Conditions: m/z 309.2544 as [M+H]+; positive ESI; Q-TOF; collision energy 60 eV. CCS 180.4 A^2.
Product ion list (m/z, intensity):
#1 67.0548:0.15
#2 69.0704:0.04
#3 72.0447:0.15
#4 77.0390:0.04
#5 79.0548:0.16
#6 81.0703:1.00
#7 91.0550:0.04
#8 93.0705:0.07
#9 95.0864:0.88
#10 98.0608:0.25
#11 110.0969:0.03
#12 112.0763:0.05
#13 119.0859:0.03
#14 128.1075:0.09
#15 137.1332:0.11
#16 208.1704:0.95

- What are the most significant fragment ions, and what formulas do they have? 208.1704 C13H22NO+; 137.1332 C10H17+; 98.0608 C5H8NO+; 95.0864 C7H11+; 81.0703 C6H9+; 79.0548 C6H7+; 72.0447 C3H6NO+; 67.0548 C5H7+
- Single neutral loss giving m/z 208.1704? C5H11NO
- Determine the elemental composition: C18H32N2O2
- Sum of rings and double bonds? 4
- What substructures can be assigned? amide; alcohol; tertiary amine; piperidine
- Candidate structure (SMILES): O=C(NCCN1CCC(O)CC1)C1CCCC2CCCCC21
